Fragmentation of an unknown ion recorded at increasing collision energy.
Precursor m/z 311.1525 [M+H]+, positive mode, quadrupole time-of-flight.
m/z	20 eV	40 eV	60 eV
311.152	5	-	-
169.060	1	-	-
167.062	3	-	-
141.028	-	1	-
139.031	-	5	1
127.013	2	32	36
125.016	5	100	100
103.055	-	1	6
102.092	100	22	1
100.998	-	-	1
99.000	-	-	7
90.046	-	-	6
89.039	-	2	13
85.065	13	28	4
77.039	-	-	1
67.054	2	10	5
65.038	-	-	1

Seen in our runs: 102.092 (C5H12NO+) tops the low-energy scan, 125.016 (C7H6Cl+) tops the high-energy scan.
{"fragments": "125.016 C7H6Cl+; 102.092 C5H12NO+; 89.039 C7H5+; 85.065 C5H9O+; 67.054 C5H7+", "formula": "C16H23ClN2O2", "smiles": "CC(C)C(NC(=O)NC1CCOCC1)c1ccccc1Cl"}
